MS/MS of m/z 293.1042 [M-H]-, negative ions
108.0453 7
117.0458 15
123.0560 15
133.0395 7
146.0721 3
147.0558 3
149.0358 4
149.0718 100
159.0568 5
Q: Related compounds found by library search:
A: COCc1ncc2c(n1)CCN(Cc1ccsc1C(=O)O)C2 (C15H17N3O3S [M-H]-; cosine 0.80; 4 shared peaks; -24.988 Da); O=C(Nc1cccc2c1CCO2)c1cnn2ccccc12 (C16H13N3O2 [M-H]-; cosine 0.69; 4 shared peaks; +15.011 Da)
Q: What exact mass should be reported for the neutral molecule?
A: 294.1117
Q: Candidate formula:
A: C16H14N4O2
Q: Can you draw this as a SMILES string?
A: Cc1ccc2c(n1)OCCN2C(=O)c1cccc2cn[nH]c12
Q: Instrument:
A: Bruker timsTOF Pro 2
Q: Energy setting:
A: 40 eV
Q: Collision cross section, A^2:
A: 167.9
